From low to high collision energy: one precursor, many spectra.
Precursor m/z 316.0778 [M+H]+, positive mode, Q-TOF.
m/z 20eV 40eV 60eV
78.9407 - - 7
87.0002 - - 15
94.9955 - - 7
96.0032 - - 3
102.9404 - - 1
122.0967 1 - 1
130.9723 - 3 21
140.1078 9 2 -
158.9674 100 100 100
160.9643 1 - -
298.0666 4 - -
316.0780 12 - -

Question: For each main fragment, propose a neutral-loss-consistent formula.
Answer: 158.9674 C6H4ClOS+, 130.9723 C5H4ClS+
Question: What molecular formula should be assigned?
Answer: C14H18ClNO3S
Question: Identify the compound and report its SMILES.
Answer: Cc1csc(C(=O)N2CCCCC2CCC(=O)O)c1Cl
Question: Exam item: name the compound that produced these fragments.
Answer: 3-[1-(3-chloro-4-methylthiophene-2-carbonyl)piperidin-2-yl]propanoic acid
